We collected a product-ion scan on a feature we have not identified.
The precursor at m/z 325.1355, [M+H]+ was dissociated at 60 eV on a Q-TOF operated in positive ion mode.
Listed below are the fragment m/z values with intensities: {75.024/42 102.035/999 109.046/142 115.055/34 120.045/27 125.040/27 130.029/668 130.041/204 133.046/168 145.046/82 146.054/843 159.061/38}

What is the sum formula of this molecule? C19H17FN2O2
Canonical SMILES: N#Cc1ccc(C(=O)NCC2CCOC2c2ccc(F)cc2)cc1
